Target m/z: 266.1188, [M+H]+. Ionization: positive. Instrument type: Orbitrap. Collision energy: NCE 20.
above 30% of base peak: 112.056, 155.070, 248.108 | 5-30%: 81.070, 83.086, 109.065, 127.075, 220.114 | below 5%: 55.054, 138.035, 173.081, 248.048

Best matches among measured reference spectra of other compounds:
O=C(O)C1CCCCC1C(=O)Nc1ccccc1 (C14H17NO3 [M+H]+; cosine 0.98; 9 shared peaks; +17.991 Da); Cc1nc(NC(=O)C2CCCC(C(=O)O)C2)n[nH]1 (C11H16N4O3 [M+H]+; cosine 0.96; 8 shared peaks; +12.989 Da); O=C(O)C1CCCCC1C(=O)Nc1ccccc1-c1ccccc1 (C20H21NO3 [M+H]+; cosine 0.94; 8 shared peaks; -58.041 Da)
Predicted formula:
C14H16FNO3
Can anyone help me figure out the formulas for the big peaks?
248.108 C14H15FNO2+; 220.114 C13H15FNO+; 155.070 C8H11O3+; 112.056 C6H7FN+; 81.070 C6H9+
Report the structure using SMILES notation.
O=C(O)C1CCCCC1C(=O)Nc1ccccc1F
